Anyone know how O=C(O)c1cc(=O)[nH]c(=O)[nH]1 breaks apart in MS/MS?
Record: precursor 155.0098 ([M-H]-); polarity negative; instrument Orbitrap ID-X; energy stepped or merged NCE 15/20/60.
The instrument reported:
155.009 (6, C5H3N2O4-), 111.019 (100, C4H3N2O2-), 41.998 (30, CNO-), 40.019 (2)
